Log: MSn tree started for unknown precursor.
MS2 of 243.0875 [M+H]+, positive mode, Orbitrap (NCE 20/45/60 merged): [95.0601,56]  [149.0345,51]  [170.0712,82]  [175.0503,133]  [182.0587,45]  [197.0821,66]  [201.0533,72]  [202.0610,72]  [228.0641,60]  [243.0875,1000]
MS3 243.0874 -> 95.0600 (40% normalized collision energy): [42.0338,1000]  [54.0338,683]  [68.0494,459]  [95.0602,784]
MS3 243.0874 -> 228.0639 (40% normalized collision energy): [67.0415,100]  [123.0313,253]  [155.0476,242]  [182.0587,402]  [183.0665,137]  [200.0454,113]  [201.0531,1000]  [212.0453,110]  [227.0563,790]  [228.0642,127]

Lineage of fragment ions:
C12H11N4O2+ -(CH3)-> C11H8N4O2+
Question: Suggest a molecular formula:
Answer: C12H10N4O2
Question: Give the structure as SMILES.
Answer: Cn1cc(-c2cn3ccc(C(=O)O)cc3n2)cn1
